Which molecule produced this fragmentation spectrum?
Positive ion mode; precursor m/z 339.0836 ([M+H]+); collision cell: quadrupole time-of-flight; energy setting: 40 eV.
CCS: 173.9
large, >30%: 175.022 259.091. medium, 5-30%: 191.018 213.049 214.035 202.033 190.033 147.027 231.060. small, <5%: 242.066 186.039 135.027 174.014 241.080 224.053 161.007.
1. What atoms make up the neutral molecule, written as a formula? C15H18N2O3S2
2. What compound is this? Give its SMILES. NC1CCN(C(=O)c2sc3ccccc3c2CS(C)(=O)=O)C1
